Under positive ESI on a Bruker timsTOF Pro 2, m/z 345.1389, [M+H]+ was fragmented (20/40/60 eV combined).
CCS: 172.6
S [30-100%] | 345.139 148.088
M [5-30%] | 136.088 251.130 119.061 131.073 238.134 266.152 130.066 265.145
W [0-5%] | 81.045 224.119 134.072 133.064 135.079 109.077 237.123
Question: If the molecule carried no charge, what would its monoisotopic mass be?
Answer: 344.1307
Question: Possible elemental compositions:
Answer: C15H14F2N8 (+2.0 ppm), C16H25ClN2O2S (-2.6 ppm), C17H20N4O2S (+2.7 ppm), C13H26ClFN2O3S (-5.9 ppm); 73 CHNOPSFCl formulas within 10 ppm
Question: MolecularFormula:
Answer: C17H20N4O2S
Question: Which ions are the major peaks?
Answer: 251.130 C15H15N4+, 148.088 C8H10N3+, 136.088 C7H10N3+
Question: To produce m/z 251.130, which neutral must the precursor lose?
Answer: C2H6O2S
Question: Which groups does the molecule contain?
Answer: aniline nitrogen; sulfonamide; benzene ring; pyrimidine
Question: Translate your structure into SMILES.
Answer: CS(=O)(=O)N1CCN(c2ccnc(C3CC3)n2)Cc2ccccc21
Question: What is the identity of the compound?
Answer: 4-(2-cyclopropylpyrimidin-4-yl)-1-methanesulfonyl-2,3,4,5-tetrahydro-1H-1,4-benzodiazepine
